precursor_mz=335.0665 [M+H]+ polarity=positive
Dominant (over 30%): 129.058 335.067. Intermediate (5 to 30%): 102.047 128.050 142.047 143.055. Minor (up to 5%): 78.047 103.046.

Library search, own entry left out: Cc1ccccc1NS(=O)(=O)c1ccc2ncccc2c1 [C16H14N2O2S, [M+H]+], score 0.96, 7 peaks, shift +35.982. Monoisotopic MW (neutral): 334.0588. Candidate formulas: C10H12ClFN6O4 (-0.1 ppm), C11H15F5N2S2 (-1.4 ppm), C16H12F2N2O2S (+1.4 ppm); 109 CHNOPSFCl formulas within 10 ppm. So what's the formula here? C16H12F2N2O2S. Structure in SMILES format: CN(c1cc(F)ccc1F)S(=O)(=O)c1ccc2ncccc2c1. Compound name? N-(2,5-difluorophenyl)-N-methylquinoline-6-sulfonamide. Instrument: Bruker timsTOF Pro 2. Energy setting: 20/40/60 eV combined. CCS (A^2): 173.4.
